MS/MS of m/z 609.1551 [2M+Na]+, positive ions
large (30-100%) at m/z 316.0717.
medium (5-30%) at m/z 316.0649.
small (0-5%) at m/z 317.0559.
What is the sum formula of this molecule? C13H15N3O3S. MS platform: Bruker timsTOF Pro 2. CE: stepped 20/40 eV. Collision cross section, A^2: 236.4.
